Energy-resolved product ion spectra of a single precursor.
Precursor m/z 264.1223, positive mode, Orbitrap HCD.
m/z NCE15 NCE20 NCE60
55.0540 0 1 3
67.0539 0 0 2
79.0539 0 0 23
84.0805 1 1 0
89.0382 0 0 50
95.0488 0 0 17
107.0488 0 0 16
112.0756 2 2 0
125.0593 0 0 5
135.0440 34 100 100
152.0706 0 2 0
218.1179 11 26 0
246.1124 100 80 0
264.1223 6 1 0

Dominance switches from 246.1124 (C14H16NO3+) to 135.0440 (C8H7O2+) across the collision energy range.
- Precursor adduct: [M+H]+
- Composition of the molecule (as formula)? C14H17NO4
- Structure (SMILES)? O=C(NCC1(C(=O)O)CCC1)c1ccc(CO)cc1
